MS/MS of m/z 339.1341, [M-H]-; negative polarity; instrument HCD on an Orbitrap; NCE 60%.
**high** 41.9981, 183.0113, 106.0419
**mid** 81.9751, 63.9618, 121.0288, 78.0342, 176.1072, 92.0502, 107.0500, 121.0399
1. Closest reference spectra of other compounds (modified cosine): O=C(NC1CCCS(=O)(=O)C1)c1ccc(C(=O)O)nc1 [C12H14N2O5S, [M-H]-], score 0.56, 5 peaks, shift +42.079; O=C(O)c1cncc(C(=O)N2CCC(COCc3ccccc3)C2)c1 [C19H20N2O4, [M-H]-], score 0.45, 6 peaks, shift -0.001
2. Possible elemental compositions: C12H17FN8O3 (+1.8 ppm), C19H20N2O4 (-2.7 ppm), C18H23F2O2P (+2.9 ppm); 30 CHNOPSFCl formulas within 5 ppm
3. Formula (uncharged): C19H20N2O4
4. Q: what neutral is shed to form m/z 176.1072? C8H5NO3
5. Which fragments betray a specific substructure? 41.9981 = cyanate
6. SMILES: C1CC(Cc2cccc(OC)c2)N(C(=O)c2cncc(C(=O)O)c2)C1
